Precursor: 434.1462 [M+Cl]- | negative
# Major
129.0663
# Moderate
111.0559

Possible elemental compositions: C19H24F3N3O3 (-0.4 ppm), C12H24F3N9OS (-2.2 ppm), C16H25N5O7 (+3.5 ppm); 48 CHNOPSFCl formulas within 5 ppm
Determine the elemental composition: C19H24F3N3O3
Precursor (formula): C19H24ClF3N3O3-
Which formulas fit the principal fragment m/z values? 129.0663 C5H9N2O2-, 111.0559 C5H7N2O-
Present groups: amide, alcohol, tertiary amine, benzene ring, pyrrolidine, trifluoromethyl
Elucidated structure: CC(=O)N1CC(O)CC1C(=O)NC1CN(CC(F)(F)F)CC1c1ccccc1
MS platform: Orbitrap ID-X
Energy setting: NCE 60
